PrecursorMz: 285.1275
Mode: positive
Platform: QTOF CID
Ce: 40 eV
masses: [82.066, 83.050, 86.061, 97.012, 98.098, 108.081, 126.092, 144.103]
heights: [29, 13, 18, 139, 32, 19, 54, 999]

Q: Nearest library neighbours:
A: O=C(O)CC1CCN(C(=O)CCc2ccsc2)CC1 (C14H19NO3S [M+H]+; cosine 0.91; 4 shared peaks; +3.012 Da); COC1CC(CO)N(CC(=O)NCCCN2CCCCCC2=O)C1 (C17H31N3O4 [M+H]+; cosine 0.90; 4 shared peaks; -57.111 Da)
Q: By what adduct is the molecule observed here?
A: [M+H]+
Q: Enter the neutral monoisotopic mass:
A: 284.1195
Q: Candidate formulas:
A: C8H15F3N6O2 (-2.2 ppm), C13H20N2O3S (+2.7 ppm), C11H25O4PS (-3.1 ppm), C9H20N2O8 (-6.1 ppm), C10H18F2N2O5 (+6.5 ppm); 29 CHNOPSFCl formulas within 10 ppm
Q: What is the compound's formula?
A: C13H20N2O3S
Q: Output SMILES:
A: CC(C(=O)NCc1cccs1)N1CC(O)CC1CO
